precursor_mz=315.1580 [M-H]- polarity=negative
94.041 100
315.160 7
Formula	C15H20N6O2
Fragments	94.041 C4H4N3-
Name	rac-3-[(2R,3S)-2-[1-(propan-2-yl)-1H-pyrazol-4-yl]oxolan-3-yl]-1-(pyridazin-4-yl)urea
Smiles	C(=O)(Nc1ccnnc1)NC1CCOC1c1cnn(C(C)C)c1
Instrument	Bruker timsTOF Pro 2
Collision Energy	stepped 20/40/60 eV
Ccs	179.6
